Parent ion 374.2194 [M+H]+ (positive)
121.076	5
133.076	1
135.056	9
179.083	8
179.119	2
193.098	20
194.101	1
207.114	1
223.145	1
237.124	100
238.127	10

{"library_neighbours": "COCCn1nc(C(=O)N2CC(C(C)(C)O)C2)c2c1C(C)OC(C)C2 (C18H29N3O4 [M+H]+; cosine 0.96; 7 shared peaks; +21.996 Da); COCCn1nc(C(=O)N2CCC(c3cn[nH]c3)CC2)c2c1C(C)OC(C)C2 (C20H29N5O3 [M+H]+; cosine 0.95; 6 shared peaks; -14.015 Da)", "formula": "C19H27N5O3", "fragments": "237.124 C12H17N2O3+, 193.098 C10H13N2O2+, 135.056 C7H7N2O+", "rdbe": "9", "smiles": "COCCn1nc(C(=O)N2CCCc3n[nH]cc3C2)c2c1C(C)OC(C)C2", "instrument": "Bruker timsTOF Pro 2", "collision_energy": "40 eV", "ccs": "189.7"}
